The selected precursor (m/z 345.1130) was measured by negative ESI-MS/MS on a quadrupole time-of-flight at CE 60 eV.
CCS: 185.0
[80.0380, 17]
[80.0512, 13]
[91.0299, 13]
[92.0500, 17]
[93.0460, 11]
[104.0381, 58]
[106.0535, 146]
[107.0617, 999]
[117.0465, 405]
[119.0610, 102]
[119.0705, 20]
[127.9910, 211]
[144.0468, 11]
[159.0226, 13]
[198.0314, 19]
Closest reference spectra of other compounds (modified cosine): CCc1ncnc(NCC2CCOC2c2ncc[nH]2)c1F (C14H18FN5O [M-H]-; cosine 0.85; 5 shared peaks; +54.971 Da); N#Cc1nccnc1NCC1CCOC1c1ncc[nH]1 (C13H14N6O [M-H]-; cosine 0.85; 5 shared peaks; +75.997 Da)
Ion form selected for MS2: [M-H]-
Q: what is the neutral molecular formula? C17H19ClN4O2
Degree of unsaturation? 10
Assigned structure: O(CC1CC1)c1ncc(C(=O)N2CCCC2c2ncc[nH]2)cc1Cl
